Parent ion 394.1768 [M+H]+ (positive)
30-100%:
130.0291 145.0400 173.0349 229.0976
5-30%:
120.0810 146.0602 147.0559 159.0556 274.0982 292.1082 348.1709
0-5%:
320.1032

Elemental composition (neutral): C22H23N3O4. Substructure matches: carboxylic acid; amide; benzene ring. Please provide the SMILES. CC(C)Cn1nc(C(=O)Nc2cccc(C(C)C(=O)O)c2)c2ccccc2c1=O. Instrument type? Bruker timsTOF Pro 2. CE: 40 eV. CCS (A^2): 199.5.
